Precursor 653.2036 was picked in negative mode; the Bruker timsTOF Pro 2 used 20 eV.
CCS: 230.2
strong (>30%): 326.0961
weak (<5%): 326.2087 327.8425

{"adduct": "[2M-H]-", "neutral_mass": "327.1053", "formula": "C14H18FN3O3S"}
